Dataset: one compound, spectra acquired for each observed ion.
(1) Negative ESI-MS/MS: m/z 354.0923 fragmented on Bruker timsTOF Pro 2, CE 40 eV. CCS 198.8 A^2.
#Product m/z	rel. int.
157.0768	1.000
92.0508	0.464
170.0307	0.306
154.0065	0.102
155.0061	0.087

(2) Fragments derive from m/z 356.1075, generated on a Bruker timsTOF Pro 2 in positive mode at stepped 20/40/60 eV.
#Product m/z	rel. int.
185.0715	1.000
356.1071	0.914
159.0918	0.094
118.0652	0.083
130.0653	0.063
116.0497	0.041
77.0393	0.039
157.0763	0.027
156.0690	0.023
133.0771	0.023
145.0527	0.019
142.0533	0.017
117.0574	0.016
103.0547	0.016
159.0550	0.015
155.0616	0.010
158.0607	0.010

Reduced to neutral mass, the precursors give 355.0996 from 354.0923 as [M-H]-; 355.1002 from 356.1075 as [M+H]+.
{"formula": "C18H17N3O3S", "fragments": "from the [M-H]- precursor, 157.0768 C10H9N2-; 155.0061 C6H5NO2S-; 92.0508 C6H6N-", "smiles": "Cc1c(C(=O)Nc2cccc(S(C)(=O)=O)c2)cnn1-c1ccccc1", "name": "N-(3-methanesulfonylphenyl)-5-methyl-1-phenyl-1H-pyrazole-4-carboxamide"}
